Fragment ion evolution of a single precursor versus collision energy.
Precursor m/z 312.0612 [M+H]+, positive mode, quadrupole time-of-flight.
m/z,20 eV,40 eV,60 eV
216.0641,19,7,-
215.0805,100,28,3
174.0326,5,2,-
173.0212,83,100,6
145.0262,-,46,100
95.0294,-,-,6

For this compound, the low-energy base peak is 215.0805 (C10H10F3N2+) and the high-energy base peak is 145.0262 (C7H4F3+).
Question: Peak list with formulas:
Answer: 216.0641 C10H9F3NO+, 215.0805 C10H10F3N2+, 173.0212 C8H4F3O+, 145.0262 C7H4F3+
Question: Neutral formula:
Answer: C10H12F3N3O3S
Question: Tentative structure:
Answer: NS(=O)(=O)NCCNC(=O)c1ccc(C(F)(F)F)cc1
